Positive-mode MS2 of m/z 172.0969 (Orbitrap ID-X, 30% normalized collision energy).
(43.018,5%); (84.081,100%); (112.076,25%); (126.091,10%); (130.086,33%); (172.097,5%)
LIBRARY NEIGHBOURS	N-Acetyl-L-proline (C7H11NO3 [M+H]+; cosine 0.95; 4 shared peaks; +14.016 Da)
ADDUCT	[M+H]+
FORMULA	C8H13NO3
PRECURSOR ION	C8H14NO3+
FRAGMENTS	130.086 C6H12NO2+; 126.091 C7H12NO+; 112.076 C6H10NO+; 84.081 C5H10N+; 43.018 C2H3O+
SMILES	CC(=O)N1CCC(C)(C(=O)O)C1
